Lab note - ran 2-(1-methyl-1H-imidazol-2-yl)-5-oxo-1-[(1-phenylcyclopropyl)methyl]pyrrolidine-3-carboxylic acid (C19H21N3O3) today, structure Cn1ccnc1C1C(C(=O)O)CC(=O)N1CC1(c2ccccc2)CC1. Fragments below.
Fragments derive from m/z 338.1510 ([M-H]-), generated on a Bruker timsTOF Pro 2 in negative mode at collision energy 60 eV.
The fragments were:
80.0371 ... 10% | 81.0468 ... 42% (C4H5N2-) | 82.0297 ... 3% (C4H4NO-) | 93.0464 ... 5% (C5H5N2-) | 105.0474 ... 5% (C6H5N2-) | 106.0542 ... 100% (C6H6N2-) | 121.0770 ... 5% (C7H9N2-)
